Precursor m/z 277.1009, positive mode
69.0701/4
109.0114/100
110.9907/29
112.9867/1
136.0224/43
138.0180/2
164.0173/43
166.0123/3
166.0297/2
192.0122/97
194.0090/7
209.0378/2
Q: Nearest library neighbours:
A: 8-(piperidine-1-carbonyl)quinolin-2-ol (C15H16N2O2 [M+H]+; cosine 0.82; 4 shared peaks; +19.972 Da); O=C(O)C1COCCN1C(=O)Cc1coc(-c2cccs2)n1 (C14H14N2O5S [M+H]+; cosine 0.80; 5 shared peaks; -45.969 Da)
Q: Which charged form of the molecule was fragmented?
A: [M+H]+
Q: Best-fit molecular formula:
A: C14H16N2O2S
Q: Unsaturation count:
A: 8
Q: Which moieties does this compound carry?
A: amide; thiophene
Q: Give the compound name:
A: 1-(2,2-dimethylazetidin-1-yl)-2-[2-(thiophen-2-yl)-1,3-oxazol-4-yl]ethan-1-one
Q: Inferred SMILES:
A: CC1(C)CCN1C(=O)Cc1coc(-c2cccs2)n1
Q: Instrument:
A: Bruker timsTOF Pro 2
Q: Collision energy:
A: 40 eV
Q: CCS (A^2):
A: 163.8
